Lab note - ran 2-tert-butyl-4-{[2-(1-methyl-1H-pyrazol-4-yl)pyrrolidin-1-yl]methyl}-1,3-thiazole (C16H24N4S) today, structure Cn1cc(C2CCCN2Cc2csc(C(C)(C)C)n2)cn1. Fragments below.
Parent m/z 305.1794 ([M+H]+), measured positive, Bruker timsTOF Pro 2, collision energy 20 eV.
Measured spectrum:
+++, >30%: [135.092 [C8H11N2+], 223.127 [C12H19N2S+], 305.180 [C16H25N4S+]]
++, 5-30%: [154.069 [C8H12NS+], 207.088]
+, <5%: [225.124, 236.122, 288.153 [C16H22N3S+]]
